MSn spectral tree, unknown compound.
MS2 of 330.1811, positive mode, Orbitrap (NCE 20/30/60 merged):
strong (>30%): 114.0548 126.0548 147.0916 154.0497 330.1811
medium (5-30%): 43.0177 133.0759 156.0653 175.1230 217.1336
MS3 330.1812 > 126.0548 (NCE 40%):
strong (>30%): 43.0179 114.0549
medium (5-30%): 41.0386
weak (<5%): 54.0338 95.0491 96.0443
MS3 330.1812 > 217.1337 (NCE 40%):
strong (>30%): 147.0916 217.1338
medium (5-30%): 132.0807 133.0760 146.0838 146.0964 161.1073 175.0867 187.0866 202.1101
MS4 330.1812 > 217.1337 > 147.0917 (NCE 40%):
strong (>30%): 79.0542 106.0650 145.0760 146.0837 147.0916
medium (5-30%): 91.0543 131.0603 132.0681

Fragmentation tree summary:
C18H24N3O3+ -(C12H16N2O)-> C6H8NO2+
C18H24N3O3+ -(C5H7NO2)-> C13H17N2O+ -(C4H6O)-> C9H11N2+
Question: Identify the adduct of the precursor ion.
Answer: [M+H]+
Question: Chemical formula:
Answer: C18H23N3O3
Question: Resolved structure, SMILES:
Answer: Cc1cc(COCC(=O)N2c3ccccc3N(C)CCC2C)no1
